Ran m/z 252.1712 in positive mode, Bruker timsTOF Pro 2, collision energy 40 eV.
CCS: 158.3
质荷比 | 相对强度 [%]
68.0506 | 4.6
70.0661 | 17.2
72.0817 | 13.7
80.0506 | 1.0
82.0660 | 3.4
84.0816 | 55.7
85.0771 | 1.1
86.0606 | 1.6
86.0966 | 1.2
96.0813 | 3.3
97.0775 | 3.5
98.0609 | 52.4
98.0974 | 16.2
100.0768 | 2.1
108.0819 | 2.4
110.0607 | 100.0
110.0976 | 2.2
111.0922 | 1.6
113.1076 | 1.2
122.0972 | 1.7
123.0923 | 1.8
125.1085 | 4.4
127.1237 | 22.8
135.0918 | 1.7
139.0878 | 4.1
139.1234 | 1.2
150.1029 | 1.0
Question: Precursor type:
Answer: [M+H]+
Question: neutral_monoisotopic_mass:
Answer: 251.1634
Question: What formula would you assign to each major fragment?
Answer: 110.0607 C6H8NO+; 98.0609 C5H8NO+; 84.0816 C5H10N+
Question: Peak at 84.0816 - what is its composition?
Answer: C5H10N+
Question: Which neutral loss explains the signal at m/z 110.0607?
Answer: C7H14N2O
Question: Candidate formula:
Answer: C13H21N3O2
Question: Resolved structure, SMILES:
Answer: CCC1C(=O)NCCCN1Cc1oc(C)nc1C
Question: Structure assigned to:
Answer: (3R)-4-[(2,4-dimethyl-1,3-oxazol-5-yl)methyl]-3-ethyl-1,4-diazepan-2-one
